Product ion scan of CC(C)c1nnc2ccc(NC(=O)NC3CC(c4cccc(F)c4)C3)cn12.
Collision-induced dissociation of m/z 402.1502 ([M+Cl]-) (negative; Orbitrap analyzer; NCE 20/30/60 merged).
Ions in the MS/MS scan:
175.099 100
366.173 55
402.153 3
